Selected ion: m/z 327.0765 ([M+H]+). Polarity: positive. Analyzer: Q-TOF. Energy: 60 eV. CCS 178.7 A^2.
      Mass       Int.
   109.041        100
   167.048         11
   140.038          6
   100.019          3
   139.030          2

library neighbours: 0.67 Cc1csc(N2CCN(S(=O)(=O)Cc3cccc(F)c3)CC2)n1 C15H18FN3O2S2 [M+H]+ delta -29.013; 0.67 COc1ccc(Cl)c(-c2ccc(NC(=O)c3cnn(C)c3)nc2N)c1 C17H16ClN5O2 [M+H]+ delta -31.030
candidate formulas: C15H11ClN6O (+2.9 ppm), C11H18O9S (+6.3 ppm), C11H17F2N2O3PS (+8.2 ppm); 91 CHNOPSFCl formulas within 10 ppm
formula: C15H11ClN6O
smiles: Cc1cc(C(=O)Nc2ccn(-c3ccc(C#N)cc3Cl)n2)[nH]n1
